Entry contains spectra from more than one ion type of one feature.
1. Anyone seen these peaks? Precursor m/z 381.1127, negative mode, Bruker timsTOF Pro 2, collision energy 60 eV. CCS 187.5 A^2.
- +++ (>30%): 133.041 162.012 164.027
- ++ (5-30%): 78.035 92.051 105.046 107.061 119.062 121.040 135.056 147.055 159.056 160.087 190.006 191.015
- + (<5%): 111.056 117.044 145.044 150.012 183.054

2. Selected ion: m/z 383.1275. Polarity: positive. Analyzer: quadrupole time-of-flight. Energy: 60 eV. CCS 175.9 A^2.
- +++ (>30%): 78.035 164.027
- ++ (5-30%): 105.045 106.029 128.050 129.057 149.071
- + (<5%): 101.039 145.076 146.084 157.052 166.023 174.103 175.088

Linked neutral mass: 382.1200 from 381.1127 as [M-H]-, 382.1202 from 383.1275 as [M+H]+
FORMULA: C20H19ClN4O2
FRAGMENTS: from the [M+H]+ precursor, 164.027 C9H7ClN+, 149.071 C8H9N2O+, 106.029 C6H4NO+, 105.045 C6H5N2+, 78.035 C5H4N+
SMILES: C1CN(C(=O)c2ccccn2)CCN1C(=O)Cc1c[nH]c2ccc(Cl)cc12
